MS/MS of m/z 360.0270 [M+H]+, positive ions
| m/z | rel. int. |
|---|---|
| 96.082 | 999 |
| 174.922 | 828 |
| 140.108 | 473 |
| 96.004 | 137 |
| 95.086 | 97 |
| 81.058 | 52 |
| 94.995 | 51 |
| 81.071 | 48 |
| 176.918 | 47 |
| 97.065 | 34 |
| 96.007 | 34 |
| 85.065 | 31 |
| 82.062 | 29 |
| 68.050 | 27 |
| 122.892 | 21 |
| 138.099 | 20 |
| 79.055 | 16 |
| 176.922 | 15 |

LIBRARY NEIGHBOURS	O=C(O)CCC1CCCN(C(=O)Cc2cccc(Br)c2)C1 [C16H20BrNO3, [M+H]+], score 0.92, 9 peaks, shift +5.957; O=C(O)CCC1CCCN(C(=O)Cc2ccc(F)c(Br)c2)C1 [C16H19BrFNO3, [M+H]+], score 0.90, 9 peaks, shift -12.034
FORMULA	C14H18BrNO3S
PRECURSOR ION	C14H19BrNO3S+
FRAGMENTS	174.922 C5H4BrS+, 140.108 C8H14NO+, 96.082 C6H10N+, 96.004 C5H4S+, 95.086 C7H11+, 94.995 C5H3S+, 81.071 C6H9+, 81.058 C5H7N+
SMILES	O=C(O)CCC1CCCN(C(=O)Cc2ccc(Br)s2)C1
INSTRUMENT	Bruker timsTOF Pro 2
COLLISION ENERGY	60 eV
CCS	172.2
